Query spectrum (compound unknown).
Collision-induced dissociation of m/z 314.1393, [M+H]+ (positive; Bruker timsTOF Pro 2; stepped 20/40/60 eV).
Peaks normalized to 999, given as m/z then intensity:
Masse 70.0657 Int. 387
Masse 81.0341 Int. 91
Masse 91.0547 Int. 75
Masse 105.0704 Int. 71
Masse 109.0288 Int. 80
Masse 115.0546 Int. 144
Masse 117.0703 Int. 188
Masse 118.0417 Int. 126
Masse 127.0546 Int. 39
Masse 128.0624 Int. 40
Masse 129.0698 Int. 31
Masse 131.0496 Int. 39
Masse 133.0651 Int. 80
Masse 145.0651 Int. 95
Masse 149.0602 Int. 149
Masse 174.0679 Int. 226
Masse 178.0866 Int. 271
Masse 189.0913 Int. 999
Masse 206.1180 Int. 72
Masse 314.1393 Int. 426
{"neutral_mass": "313.1314", "precursor_ion": "C18H20NO4+", "fragments": "189.0913 C12H13O2+, 178.0866 C10H12NO2+, 174.0679 C11H10O2+, 149.0602 C9H9O2+, 118.0417 C8H6O+, 117.0703 C9H9+, 115.0546 C9H7+, 70.0657 C4H8N+", "diagnostic_ions": "70.0657 = pyrrolinium (proline/pyrrolidine immonium)", "formula": "C18H19NO4", "rdbe": "10", "groups": "amide; benzene ring; pyrrolidine; furan", "smiles": "O=C(Cc1ccoc1)N1CCCC1c1cccc2c1OCCO2", "name": "1-[2-(2,3-dihydro-1,4-benzodioxin-5-yl)pyrrolidin-1-yl]-2-(furan-3-yl)ethan-1-one"}
